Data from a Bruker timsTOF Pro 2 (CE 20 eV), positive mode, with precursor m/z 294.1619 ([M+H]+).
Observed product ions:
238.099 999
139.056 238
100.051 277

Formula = C15H20FN3O2
Smiles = Cc1nn(C(C)(C)C)c(=O)n1CCOc1ccc(F)cc1
